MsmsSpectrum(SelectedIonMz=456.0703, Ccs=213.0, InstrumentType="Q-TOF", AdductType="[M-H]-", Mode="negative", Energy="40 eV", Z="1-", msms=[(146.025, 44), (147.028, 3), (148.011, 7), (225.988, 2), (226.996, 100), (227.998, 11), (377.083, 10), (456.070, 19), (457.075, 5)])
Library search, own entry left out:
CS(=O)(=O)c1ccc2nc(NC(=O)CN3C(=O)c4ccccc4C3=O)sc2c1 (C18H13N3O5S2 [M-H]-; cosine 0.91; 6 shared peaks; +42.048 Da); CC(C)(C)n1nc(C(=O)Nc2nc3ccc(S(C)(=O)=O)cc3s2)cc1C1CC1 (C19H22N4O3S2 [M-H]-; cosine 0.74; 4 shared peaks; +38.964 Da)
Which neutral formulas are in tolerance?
C10H13F6N7O7 (-1.1 ppm), C21H19N3O5S2 (+2.1 ppm), C25H17ClN3O2P (+6.3 ppm); 340 CHNOPSFCl formulas within 10 ppm
Suggest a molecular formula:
C21H19N3O5S2
Parent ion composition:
C21H18N3O5S2-
Exercise: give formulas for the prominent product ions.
148.011 C7H4N2S-, 146.025 C8H4NO2-
Which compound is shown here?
2-(1,3-dioxo-2,3-dihydro-1H-isoindol-2-yl)-N-(6-methanesulfonyl-1,3-benzothiazol-2-yl)-3-methylbutanamide
Assigned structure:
CC(C)C(C(=O)Nc1nc2ccc(S(C)(=O)=O)cc2s1)N1C(=O)c2ccccc2C1=O
